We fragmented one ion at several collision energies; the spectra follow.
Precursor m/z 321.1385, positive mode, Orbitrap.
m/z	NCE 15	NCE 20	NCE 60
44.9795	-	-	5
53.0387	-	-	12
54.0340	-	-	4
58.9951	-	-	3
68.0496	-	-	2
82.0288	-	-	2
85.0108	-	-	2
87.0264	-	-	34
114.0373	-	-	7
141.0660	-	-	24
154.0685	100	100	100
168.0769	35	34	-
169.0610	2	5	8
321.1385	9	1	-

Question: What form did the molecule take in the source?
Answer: [M+H]+
Question: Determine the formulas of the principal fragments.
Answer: 168.0769 C7H10N3O2+, 154.0685 C8H12NS+
Question: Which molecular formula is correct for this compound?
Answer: C15H20N4O2S
Question: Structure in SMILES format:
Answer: Cc1nc(C(=O)NC(C)(C)c2nc(C)c(C)s2)c(=O)[nH]c1C
